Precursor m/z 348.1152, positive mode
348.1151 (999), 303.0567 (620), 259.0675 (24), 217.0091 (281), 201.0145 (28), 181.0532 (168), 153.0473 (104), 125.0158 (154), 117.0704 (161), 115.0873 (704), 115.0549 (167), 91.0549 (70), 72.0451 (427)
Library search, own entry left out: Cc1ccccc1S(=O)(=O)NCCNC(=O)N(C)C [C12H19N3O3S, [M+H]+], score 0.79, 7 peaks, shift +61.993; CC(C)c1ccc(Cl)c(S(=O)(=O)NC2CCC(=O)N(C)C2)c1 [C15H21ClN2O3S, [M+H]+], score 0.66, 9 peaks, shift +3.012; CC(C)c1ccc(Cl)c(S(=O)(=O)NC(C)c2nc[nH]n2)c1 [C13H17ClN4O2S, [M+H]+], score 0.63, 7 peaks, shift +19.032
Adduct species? [M+H]+
Candidate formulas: C14H22ClN3O3S (+2.5 ppm), C20H14FN3O2 (+2.6 ppm), C12H19ClFN7S (-4.6 ppm), C14H19ClFN3O4 (+9.0 ppm); 85 CHNOPSFCl formulas within 10 ppm
Predicted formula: C14H22ClN3O3S
Assign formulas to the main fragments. 303.0567 C12H16ClN2O3S+, 217.0091 C9H10ClO2S+, 115.0873 C5H11N2O+, 115.0549 C9H7+, 72.0451 C3H6NO+
Predicted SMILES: C(CNC(=O)N(C)C)NS(=O)(=O)c1cc(C(C)C)ccc1Cl
Can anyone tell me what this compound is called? 1-{2-[2-chloro-5-(propan-2-yl)benzenesulfonamido]ethyl}-3,3-dimethylurea
Which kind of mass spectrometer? Bruker timsTOF Pro 2
Which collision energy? stepped 20/40/60 eV
CCS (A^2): 181.8
